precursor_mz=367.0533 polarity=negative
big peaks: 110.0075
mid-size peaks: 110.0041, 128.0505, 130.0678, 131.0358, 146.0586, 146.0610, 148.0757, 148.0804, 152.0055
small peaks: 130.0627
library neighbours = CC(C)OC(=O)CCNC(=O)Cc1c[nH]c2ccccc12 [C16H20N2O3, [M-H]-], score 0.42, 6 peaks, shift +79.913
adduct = [M+HCOO]-
candidate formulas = C15H15ClN2O2S (+2.5 ppm), C12H14Cl2F2N4 (-3.9 ppm), C8H15ClF3N4O2P (-6.9 ppm), C7H14Cl2F2N6O2 (+8.6 ppm), C9H20Cl2N2O4S (+9.4 ppm); 99 CHNOPSFCl formulas within 10 ppm
formula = C15H15ClN2O2S
fragments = 152.0055 C6H4N2OS-, 148.0757 C9H10NO-, 146.0610 C9H8NO-, 130.0678 C9H8N-, 128.0505 C9H6N-, 110.0075 C5H4NS-
smiles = O=C(NCc1ccc(Cl)s1)NC1c2ccccc2CC1O
name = 1-[(5-chlorothiophen-2-yl)methyl]-3-[(1R,2S)-2-hydroxy-2,3-dihydro-1H-inden-1-yl]urea
instrument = Bruker timsTOF Pro 2
collision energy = 60 eV
ccs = 186.2
